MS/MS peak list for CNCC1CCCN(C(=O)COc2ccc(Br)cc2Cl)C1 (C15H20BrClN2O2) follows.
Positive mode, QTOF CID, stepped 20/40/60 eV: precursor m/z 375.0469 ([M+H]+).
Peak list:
375.047 [100];
344.005 [16];
218.921 [13];
112.076 [9];
127.099 [8];
112.007 [7];
97.090 [6];
98.097 [6]
CCS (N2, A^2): 258.4
